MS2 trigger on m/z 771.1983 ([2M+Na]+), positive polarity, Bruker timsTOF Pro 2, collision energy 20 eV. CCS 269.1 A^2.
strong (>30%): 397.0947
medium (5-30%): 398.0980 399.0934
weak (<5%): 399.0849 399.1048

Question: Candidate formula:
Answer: C17H18N4O4S
